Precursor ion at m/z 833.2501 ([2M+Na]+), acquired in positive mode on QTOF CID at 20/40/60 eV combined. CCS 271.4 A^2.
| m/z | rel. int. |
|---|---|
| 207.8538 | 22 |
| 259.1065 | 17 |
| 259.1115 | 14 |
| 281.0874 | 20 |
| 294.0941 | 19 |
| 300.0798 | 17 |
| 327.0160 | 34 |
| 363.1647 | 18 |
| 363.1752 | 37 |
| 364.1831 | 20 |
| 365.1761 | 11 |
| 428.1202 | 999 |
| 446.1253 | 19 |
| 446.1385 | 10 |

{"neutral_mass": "405.1300", "formula": "C20H18F3N3O3", "precursor_ion": "C40H36F6N6NaO6+", "smiles": "Cc1noc2nc(-c3cccc(C(F)(F)F)c3)cc(C(=O)N3CC(C(C)O)C3)c12"}
